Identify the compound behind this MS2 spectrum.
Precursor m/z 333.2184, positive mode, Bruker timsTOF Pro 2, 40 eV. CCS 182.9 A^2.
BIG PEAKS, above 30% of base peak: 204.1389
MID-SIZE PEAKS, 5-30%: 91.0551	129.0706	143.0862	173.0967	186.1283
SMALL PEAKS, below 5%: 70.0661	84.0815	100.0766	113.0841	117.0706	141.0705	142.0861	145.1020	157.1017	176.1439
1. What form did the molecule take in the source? [M+H]+
2. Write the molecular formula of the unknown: C19H28N2O3
3. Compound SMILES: O=C(CCN1CCCC1(CO)Cc1ccccc1)N1CCOCC1
